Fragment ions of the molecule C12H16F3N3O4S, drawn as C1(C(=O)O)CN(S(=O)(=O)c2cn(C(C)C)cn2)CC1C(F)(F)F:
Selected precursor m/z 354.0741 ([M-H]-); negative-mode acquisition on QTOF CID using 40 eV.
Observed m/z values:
173.039;100 | 200.051;52 | 158.003;50 | 188.050;28 | 109.077;18 | 129.985;12 | 146.003;9 | 130.992;8 | 77.966;7 | 228.025;6 | 109.028;6 | 113.004;5 | 208.018;4 | 290.079;3
